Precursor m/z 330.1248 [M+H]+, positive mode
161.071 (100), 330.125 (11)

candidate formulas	C17H16FN3O3 (-0.1 ppm), C13H20F4NO2P (+2.3 ppm), C12H19F4N3OS (-3.0 ppm), C20H15N3O2 (+3.3 ppm), C14H17F2N3O4 (-3.6 ppm); 29 CHNOPSFCl formulas within 5 ppm
formula	C17H16FN3O3
groups	amide, benzene ring, furan, pyrazole, aryl fluoride
smiles	Cn1nc(CNC(=O)COc2ccccc2F)cc1-c1ccco1
instrument	Orbitrap ID-X
collision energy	NCE 20%
